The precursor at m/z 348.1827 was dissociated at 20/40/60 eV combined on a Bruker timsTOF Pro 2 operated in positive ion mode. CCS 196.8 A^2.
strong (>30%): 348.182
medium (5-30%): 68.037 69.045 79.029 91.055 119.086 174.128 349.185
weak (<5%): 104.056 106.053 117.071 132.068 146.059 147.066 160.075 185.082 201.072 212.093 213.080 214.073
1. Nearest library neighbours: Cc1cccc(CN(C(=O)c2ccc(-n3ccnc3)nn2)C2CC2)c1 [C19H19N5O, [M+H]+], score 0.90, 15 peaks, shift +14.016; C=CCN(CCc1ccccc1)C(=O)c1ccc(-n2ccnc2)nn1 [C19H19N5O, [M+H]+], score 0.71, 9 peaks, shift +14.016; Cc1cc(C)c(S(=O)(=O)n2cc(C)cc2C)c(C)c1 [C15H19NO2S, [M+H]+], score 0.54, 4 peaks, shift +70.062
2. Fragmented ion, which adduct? [M+H]+
3. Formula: C20H21N5O
4. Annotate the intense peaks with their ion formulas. 174.128 C12H16N+, 160.075 C10H10NO+, 147.066 C7H7N4+, 119.086 C9H11+, 91.055 C7H7+, 79.029 C4H3N2+, 69.045 C3H5N2+, 68.037 C3H4N2+
5. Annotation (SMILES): CCc1ccc(CN(C(=O)c2ccc(-n3ccnc3)nn2)C2CC2)cc1
